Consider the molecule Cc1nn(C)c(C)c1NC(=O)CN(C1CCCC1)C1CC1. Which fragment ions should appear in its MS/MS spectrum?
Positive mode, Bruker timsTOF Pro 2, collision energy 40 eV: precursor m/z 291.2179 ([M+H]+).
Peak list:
70.0657, 17
95.0612, 24
109.0766, 33
123.0923, 11
124.0872, 10
125.0949, 4
126.1033, 100
138.1126, 52
152.0827, 71
166.0988, 12
166.1343, 5
223.1560, 6
CCS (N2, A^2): 170.9
